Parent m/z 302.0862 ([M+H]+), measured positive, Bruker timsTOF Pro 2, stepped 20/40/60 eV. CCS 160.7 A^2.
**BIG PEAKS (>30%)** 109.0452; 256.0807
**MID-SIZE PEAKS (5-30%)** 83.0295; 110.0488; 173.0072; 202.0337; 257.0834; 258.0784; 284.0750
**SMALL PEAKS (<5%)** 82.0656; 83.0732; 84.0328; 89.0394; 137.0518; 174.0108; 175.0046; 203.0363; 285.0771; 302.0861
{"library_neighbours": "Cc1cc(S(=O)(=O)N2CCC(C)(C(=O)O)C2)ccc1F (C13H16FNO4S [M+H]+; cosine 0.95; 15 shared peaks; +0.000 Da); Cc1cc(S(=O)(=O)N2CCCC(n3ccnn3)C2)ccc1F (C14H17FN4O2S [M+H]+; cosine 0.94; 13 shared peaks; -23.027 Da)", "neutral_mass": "301.0784", "formula": "C13H16FNO4S", "fragments": "284.0750 C13H15FNO3S+; 256.0807 C12H15FNO2S+; 202.0337 C8H9FNO2S+; 173.0072 C7H6FO2S+; 109.0452 C7H6F+", "diagnostic_ions": "109.0452 = fluorobenzyl", "groups": "carboxylic acid; sulfonamide; benzene ring; piperidine; aryl fluoride", "smiles": "Cc1cc(F)cc(S(=O)(=O)N2CCCC(C(=O)O)C2)c1"}
